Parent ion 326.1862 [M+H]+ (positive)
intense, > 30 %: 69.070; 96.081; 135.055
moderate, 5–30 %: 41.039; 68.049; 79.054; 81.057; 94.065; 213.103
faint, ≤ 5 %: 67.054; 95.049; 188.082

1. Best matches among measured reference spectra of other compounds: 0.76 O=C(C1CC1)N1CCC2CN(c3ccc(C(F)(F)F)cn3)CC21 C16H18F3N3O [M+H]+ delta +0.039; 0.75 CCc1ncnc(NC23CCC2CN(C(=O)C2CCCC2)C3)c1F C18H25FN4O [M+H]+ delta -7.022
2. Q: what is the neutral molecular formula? C19H23N3O2
3. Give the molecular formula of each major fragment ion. 213.103 C13H13N2O+, 135.055 C7H7N2O+, 96.081 C6H10N+, 94.065 C6H8N+, 79.054 C6H7+, 69.070 C5H9+, 68.049 C4H6N+, 41.039 C3H5+
4. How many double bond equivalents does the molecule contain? 10
5. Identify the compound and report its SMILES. O=C(C1CCCC1)N1CC2CCC2(Nc2nc3ccccc3o2)C1
6. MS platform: Orbitrap ID-X
7. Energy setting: NCE 60
